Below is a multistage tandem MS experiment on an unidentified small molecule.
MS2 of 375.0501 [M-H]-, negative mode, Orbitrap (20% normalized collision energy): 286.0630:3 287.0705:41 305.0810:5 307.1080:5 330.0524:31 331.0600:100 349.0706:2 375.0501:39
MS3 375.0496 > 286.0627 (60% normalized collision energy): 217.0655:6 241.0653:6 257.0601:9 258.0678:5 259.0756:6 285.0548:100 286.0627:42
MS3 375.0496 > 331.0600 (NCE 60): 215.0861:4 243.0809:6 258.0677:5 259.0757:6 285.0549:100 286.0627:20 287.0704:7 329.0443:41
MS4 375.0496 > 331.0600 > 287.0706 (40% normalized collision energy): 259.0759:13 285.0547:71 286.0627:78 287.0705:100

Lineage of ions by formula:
C21H11O7- -(C2HO4)-> C19H10O3-
C21H11O7- -(CO2)-> C20H11O5- -(CO2)-> C19H11O3-
1. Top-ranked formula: C21H12O7
2. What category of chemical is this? Benzopyrans / 1-benzopyrans
3. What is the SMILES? O=C(O)c1ccc2c(c1)C1(OC2=O)c2ccc(O)cc2Oc2cc(O)ccc21
4. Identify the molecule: 6-Carboxyfluorescein
